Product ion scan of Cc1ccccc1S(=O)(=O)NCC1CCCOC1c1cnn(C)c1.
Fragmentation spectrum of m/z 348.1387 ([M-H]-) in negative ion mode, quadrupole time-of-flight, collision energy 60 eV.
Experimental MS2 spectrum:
170.028/999 C7H8NO2S-
78.973/467 HNO2S-
106.066/400 C7H8N-
155.015/173
91.055/138 C7H7-
155.019/63
107.049/52
77.964/30 NO2S-
107.052/23
